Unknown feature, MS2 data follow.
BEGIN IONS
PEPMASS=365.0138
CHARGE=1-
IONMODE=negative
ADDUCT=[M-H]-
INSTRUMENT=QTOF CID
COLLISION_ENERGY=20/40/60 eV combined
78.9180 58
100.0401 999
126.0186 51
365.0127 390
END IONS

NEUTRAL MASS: 366.0215
FRAGMENTS: 126.0186 C5H4NO3-, 100.0401 C4H6NO2-, 78.9180 Br-
DIAGNOSTIC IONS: 78.9180 = bromide
FORMULA: C15H15BrN2O4
RDBE: 9
SMILES: O=C(NC1(C(=O)O)CC1)C1CCN(c2ccccc2Br)C1=O
